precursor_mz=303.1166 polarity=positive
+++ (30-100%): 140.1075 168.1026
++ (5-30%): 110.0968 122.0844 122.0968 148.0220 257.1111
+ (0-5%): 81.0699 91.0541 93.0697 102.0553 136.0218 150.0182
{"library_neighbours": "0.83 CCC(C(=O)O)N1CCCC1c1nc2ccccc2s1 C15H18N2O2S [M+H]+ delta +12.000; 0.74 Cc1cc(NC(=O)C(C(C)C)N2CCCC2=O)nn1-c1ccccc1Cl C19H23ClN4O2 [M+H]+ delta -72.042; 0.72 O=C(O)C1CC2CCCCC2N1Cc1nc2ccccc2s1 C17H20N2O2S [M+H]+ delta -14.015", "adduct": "[M+H]+", "formula": "C16H18N2O2S", "fragments": "257.1111 C15H17N2S+, 168.1026 C9H14NO2+, 148.0220 C8H6NS+, 140.1075 C8H14NO+, 110.0968 C7H12N+", "name": "rac-(1R,3aR,6aS)-2-[(1,3-benzothiazol-2-yl)methyl]-octahydrocyclopenta[c]pyrrole-1-carboxylic acid", "smiles": "O=C(O)C1C2CCCC2CN1Cc1nc2ccccc2s1", "instrument": "Bruker timsTOF Pro 2", "collision_energy": "40 eV", "ccs": "167.0"}
